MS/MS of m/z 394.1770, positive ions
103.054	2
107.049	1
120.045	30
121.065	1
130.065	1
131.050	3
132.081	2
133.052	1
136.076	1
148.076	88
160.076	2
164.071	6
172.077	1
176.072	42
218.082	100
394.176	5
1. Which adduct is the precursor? [M+H]+
2. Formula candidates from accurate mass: C12H27ClF3N7S (+2.0 ppm), C22H23N3O4 (+2.2 ppm), C21H28ClNO4 (-2.4 ppm), C17H26ClF6N (+10.0 ppm); 100 CHNOPSFCl formulas within 10 ppm
3. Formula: C22H23N3O4
4. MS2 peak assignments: 218.082 C12H12NO3+, 176.072 C10H10NO2+, 148.076 C9H10NO+
5. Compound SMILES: N1(C(=O)CCN2C(=O)C(C)Oc3ccccc32)CC(C(N)=O)Cc2ccccc21
6. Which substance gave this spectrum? 1-[3-(2-methyl-3-oxo-3,4-dihydro-2H-1,4-benzoxazin-4-yl)propanoyl]-1,2,3,4-tetrahydroquinoline-3-carboxamide
7. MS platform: Bruker timsTOF Pro 2
8. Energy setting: 20/40/60 eV combined
9. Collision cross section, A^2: 189.8
